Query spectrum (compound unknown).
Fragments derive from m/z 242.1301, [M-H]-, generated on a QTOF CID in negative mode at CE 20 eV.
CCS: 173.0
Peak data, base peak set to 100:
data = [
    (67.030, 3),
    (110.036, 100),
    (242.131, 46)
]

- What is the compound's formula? C14H17N3O
- Which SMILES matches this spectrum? Cc1cc(C)cc(CCNC(=O)c2cc[nH]n2)c1
